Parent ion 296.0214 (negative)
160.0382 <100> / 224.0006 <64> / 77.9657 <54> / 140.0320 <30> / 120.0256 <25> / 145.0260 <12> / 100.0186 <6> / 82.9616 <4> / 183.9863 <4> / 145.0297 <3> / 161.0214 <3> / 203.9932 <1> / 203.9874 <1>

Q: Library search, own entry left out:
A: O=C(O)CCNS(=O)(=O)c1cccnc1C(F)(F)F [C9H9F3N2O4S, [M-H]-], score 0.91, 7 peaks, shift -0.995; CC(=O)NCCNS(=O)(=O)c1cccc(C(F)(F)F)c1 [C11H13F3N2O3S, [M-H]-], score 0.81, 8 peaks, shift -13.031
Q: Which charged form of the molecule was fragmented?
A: [M-H]-
Q: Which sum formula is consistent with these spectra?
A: C10H10F3NO4S
Q: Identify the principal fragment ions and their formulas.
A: 224.0006 C7H5F3NO2S-, 145.0260 C7H4F3-, 77.9657 NO2S-
Q: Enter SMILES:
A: O=C(O)CCNS(=O)(=O)c1ccccc1C(F)(F)F
Q: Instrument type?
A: Bruker timsTOF Pro 2
Q: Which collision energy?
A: 40 eV
Q: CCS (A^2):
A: 153.4
